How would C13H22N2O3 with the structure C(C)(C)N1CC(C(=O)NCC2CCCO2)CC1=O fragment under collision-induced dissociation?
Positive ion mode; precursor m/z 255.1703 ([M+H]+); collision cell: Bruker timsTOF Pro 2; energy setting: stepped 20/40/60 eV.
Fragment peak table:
strong (>30%): 184.097 [C9H14NO3+] 255.171 [C13H23N2O3+] 72.081 [C4H10N+]
medium (5-30%): 84.045 [C4H6NO+] 213.124 [C10H17N2O3+] 166.087 [C9H12NO2+] 85.065 [C5H9O+] 100.040 [C4H6NO2+]
